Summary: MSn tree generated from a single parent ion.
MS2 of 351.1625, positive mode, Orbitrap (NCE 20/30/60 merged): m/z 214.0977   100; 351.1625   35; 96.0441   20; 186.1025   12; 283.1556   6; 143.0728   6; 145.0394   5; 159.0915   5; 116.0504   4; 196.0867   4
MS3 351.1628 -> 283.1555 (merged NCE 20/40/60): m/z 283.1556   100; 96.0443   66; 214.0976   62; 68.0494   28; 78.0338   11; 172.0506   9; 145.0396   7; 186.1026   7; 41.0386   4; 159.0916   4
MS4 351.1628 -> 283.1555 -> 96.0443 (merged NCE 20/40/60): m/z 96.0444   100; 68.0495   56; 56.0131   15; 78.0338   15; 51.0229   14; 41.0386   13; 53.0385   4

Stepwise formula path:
C17H21F2N4O2+ -(CH2F2O)-> C16H19N4O+ -(C11H13N3)-> C5H6NO+
{"adduct": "[M+H]+", "formula": "C17H20F2N4O2", "smiles": "CC(C)c1c(C(=O)N2CCC(OC(F)F)C2)cnn1-c1ccccn1"}
